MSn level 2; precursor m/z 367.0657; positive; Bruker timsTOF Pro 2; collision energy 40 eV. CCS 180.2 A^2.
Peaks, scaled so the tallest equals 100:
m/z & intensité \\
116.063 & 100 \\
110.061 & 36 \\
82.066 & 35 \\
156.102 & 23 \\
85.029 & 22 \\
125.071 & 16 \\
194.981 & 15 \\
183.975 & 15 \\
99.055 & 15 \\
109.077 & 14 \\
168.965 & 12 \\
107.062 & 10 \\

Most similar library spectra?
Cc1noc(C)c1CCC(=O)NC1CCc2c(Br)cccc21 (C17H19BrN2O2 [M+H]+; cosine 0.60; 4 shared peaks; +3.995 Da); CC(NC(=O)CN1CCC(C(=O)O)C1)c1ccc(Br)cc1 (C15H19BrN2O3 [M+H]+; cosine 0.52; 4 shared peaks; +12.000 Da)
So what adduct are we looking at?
[M+H]+
Determine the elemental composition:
C16H19BrN2O3
Fragmentation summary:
194.981 C9H8Br+; 183.975 C7H7BrN+; 156.102 C8H14NO2+; 125.071 C6H9N2O+; 110.061 C6H8NO+; 99.055 C4H7N2O+; 85.029 C4H5O2+; 82.066 C5H8N+
List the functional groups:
amide, lactam, benzene ring, piperazine, aryl bromide
Give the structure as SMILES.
CCOC1CC1C(=O)N1CCNC(=O)C1c1ccc(Br)cc1
Identity:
3-(4-bromophenyl)-4-(2-ethoxycyclopropanecarbonyl)piperazin-2-one
